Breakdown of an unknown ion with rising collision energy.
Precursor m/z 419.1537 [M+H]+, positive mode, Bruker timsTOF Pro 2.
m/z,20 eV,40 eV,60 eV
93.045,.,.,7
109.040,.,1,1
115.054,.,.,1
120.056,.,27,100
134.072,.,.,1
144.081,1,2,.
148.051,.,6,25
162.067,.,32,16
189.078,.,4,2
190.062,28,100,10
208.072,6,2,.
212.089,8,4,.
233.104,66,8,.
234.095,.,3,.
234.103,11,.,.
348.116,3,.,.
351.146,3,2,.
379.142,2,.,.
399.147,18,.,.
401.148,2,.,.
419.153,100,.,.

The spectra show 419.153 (C20H21F2N4O4+) as the strongest signal at low energy, with 120.056 (C6H6N3+) taking its place at high energy.
fragments	399.147 C20H20FN4O4+, 233.104 C11H13N4O2+, 148.051 C7H6N3O+, 120.056 C6H6N3+
formula	C20H20F2N4O4
smiles	Cc1oc(-c2cnn(C)c2)nc1C(=O)N1CCOC(c2cccc(OC(F)F)c2)C1
